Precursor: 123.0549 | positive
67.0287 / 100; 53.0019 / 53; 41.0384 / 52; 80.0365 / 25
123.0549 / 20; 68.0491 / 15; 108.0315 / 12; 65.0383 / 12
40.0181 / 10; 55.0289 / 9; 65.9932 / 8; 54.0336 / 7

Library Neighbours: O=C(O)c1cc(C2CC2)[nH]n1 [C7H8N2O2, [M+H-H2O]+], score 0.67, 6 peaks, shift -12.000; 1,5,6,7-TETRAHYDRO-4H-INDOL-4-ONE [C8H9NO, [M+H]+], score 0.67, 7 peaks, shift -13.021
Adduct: [M+H-H2O]+
Neutral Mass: 140.0586
Candidate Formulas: C6H8N2O2 (-2.8 ppm)
Formula: C6H8N2O2
Fragments: 108.0315 C5H4N2O+, 80.0365 C4H4N2+, 67.0287 C3H3N2+
Smiles: CCc1cc(C(=O)O)n[nH]1
Name: 5-ethyl-1H-pyrazole-3-carboxylic Acid
Instrument: Orbitrap ID-X
Collision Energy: NCE 45
